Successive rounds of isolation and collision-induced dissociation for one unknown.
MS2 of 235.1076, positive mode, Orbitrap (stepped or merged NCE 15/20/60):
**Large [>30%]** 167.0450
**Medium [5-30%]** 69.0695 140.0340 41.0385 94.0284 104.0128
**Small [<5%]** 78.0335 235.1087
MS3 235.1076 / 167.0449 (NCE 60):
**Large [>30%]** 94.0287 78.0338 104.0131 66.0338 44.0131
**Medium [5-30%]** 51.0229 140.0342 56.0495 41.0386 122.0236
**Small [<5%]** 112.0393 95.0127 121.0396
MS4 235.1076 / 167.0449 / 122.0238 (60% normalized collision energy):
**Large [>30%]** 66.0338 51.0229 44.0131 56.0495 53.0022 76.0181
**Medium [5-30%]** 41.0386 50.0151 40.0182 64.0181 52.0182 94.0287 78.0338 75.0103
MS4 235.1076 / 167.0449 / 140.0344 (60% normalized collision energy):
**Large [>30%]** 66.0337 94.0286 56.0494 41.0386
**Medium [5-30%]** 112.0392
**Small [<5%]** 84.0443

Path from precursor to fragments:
C12H15N2O3+, minus C5H8 gives C7H7N2O3+, minus CH3NO gives C6H4NO2+
C12H15N2O3+, minus C5H8 gives C7H7N2O3+, minus CHN gives C6H6NO3+
Precursor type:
[M+H]+
Which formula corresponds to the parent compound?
C12H14N2O3
Structural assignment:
CC1(NC(=O)c2cccc(C(=O)O)n2)CCC1
